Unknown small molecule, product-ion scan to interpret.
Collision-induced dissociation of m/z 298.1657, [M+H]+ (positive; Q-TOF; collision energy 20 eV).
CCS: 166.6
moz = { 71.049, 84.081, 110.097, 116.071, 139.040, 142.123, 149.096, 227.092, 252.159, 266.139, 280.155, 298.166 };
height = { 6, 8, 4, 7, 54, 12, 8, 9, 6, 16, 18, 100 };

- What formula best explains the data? C15H23NO5
- Please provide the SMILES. COCC1CN(C(=O)c2oc(CO)cc2C)CC(C)(C)O1
- Substance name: {5-[6-(methoxymethyl)-2,2-dimethylmorpholine-4-carbonyl]-4-methylfuran-2-yl}methanol
